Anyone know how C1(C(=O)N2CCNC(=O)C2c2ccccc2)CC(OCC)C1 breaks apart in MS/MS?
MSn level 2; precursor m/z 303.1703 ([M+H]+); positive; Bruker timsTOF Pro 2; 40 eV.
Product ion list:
+++ [> 30 %]	91.0550 [C7H7+] / 98.0610 [C5H8NO+] / 124.0764 [C7H10NO+] / 131.0860 / 170.1181 [C9H16NO2+]
++ [5–30 %]	99.0563 [C4H7N2O+] / 105.0710 / 106.0661 [C7H8N+] / 146.0607 [C9H8NO+] / 175.0877 [C10H11N2O+] / 186.0925 [C12H12NO+]
CCS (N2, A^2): 174.1
